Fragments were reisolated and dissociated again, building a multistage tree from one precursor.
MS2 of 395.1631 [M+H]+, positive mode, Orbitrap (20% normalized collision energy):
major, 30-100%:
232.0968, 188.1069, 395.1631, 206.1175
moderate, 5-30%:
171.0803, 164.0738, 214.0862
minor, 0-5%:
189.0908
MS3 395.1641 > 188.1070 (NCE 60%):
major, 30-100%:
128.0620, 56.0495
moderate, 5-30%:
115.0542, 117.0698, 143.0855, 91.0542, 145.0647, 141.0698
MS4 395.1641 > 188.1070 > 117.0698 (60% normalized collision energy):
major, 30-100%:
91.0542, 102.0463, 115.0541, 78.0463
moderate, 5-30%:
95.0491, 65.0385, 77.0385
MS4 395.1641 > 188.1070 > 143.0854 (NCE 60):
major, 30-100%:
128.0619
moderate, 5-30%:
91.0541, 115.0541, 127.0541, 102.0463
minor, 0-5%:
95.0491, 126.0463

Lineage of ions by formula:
C19H27N2O5S+ -(C7H13NO4S)-> C12H14NO+ -(C3H5NO)-> C9H9+
C19H27N2O5S+ -(C7H13NO4S)-> C12H14NO+ -(CH3NO)-> C11H11+
Question: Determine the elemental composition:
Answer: C19H26N2O5S
Question: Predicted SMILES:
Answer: O=C(O)c1ccccc1C1CCN(C(=O)NCC2CCCCS2(=O)=O)CC1
